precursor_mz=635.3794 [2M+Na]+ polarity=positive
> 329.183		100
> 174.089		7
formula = C17H26N2O3
fragments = 329.183 C17H26N2NaO3+; 174.089 C9H13NNaO+
smiles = c1ccccc1C(CCO)NC(=O)NC1CCCCC1OC
instrument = Bruker timsTOF Pro 2
collision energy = 60 eV
ccs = 258.8
